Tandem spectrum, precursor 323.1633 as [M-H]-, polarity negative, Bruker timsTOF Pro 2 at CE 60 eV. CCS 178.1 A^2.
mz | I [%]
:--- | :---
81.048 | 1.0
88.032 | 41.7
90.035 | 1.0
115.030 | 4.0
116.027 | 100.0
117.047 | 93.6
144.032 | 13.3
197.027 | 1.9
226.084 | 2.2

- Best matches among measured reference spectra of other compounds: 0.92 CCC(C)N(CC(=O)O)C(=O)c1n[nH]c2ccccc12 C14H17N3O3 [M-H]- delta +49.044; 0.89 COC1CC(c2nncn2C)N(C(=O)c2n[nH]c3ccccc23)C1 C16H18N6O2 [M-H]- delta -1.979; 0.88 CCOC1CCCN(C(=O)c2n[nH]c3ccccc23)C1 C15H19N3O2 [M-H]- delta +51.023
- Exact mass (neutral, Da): 324.1699
- Elemental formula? C17H20N6O
- Identify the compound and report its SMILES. CN1CCN(C(=O)c2n[nH]c3ccccc23)CC1c1nccn1C
- Name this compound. 3-[4-methyl-3-(1-methyl-1H-imidazol-2-yl)piperazine-1-carbonyl]-1H-indazole
